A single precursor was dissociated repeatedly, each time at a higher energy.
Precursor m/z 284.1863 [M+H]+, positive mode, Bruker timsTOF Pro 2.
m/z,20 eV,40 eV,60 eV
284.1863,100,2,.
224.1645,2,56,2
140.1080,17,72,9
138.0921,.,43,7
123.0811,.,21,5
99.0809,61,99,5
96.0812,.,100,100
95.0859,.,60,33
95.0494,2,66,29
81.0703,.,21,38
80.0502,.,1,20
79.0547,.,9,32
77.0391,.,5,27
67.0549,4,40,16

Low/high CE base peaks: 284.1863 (C15H26NO4+) / 96.0812 (C6H10N+).
Q: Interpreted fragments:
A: 224.1645 C13H22NO2+, 140.1080 C8H14NO+, 138.0921 C8H12NO+, 123.0811 C8H11O+, 99.0809 C6H11O+, 96.0812 C6H10N+, 95.0859 C7H11+, 95.0494 C6H7O+
Q: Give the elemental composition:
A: C15H25NO4
Q: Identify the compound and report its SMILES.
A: COCC1(C(=O)N2CCCC(CCC(=O)O)C2)CCC1
